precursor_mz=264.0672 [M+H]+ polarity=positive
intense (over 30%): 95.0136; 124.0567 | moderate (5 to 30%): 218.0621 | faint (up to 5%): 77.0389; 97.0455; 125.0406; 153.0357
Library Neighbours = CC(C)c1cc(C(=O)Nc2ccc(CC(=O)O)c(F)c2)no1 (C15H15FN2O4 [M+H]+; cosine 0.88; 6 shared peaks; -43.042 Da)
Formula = C13H10FNO4
Fragments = 218.0621 C12H9FNO2+; 124.0567 C7H7FN+; 97.0455 C6H6F+
Neutral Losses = CH2O2 (formic acid (or H2O + CO)) to 218.0621
Groups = carboxylic acid, amide, benzene ring, furan, aryl fluoride
Smiles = O=C(NC(C(=O)O)c1ccccc1F)c1ccoc1
Name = 2-(2-fluorophenyl)-2-[(furan-3-yl)formamido]acetic acid
Instrument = Bruker timsTOF Pro 2
Collision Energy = 20/40/60 eV combined
Ccs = 152.1
